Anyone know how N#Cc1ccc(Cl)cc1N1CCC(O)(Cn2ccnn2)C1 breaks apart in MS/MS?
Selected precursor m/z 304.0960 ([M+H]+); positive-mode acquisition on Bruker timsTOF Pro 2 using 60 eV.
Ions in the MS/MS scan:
100.019 291 C7H2N+
111.001 264 C6H4Cl+
117.058 231 C8H7N+
128.050 262 C9H6N+
130.065 251 C9H8N+
135.996 347 C7H3ClN+
138.011 315 C7H5ClN+
154.066 999
163.007 464 C8H4ClN2+
164.004 225
164.028 236 C9H7ClN+
165.022 231 C8H6ClN2+
181.077 425 C12H9N2+
182.082 218
202.029 341
Collision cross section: 167.4
